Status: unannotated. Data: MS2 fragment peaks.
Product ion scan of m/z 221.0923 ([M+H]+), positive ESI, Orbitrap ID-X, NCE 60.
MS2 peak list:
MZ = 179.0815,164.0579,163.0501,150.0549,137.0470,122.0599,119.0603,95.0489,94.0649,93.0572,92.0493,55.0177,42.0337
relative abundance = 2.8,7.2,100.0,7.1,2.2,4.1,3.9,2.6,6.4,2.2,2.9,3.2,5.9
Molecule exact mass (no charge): 220.0848
Going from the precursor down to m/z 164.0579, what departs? C3H5O
Which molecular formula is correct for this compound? C11H12N2O3
What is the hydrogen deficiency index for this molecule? 7
Which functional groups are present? carboxylic acid, lactam, aniline nitrogen, benzene ring
Write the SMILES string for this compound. CN1CCC(=O)Nc2cc(C(=O)O)ccc21
